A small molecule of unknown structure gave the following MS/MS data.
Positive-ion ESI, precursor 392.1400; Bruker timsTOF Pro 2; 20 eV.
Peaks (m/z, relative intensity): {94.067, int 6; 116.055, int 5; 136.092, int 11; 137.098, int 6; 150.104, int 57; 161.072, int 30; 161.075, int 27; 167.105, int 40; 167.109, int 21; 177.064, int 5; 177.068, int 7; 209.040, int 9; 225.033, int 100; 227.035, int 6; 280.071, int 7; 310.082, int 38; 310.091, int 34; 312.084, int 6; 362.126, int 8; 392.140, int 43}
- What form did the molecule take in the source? [M+H]+
- What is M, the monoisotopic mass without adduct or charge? 391.1314
- PRECURSOR_FORMULA: C17H22N5O4S+
- Top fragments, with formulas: 362.126 C16H20N5O3S+; 161.072 C9H9N2O+
- State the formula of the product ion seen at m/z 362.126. C16H20N5O3S+
- What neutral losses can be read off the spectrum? CH2O (formaldehyde) to 362.126
- Neutral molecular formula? C17H21N5O4S
- Determine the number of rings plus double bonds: 10
- Functional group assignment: sulfonamide, benzene ring, imidazole, pyrazole
- Proposed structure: Cn1cc(C2OCCC2NS(=O)(=O)c2ccc3c(c2)n(C)c(=O)n3C)cn1
